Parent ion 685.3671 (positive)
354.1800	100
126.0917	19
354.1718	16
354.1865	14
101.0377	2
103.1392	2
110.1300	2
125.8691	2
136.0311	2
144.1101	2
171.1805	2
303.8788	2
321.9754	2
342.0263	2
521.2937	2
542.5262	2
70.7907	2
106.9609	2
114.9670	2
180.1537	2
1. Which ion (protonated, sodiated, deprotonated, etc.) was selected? [2M+Na]+
2. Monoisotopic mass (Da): 331.1896
3. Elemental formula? C18H25N3O3
4. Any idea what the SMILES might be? NC(=O)CN1CCCN(C(=O)COc2ccc3c(c2)CCC3)CC1
5. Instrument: Bruker timsTOF Pro 2
6. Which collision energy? 60 eV
7. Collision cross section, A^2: 257.5
